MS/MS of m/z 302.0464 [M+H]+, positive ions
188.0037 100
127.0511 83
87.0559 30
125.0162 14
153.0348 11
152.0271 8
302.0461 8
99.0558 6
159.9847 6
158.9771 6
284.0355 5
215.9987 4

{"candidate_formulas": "C7H10ClF2N5O4 (+0.6 ppm), C12H13Cl2N3O2 (+2.1 ppm), C18H7NO4 (+5.4 ppm); 58 CHNOPSFCl formulas within 10 ppm", "formula": "C12H13Cl2N3O2", "fragments": "188.0037 C8H8Cl2N+, 127.0511 C5H7N2O2+, 87.0559 C3H7N2O+", "groups": "amide, imide, aniline nitrogen, urea, benzene ring, aryl chloride", "smiles": "Cc1c(Cl)cc(NCC(=O)N2CCNC2=O)cc1Cl", "instrument": "Bruker timsTOF Pro 2", "collision_energy": "20/40/60 eV combined", "ccs": "168.6"}
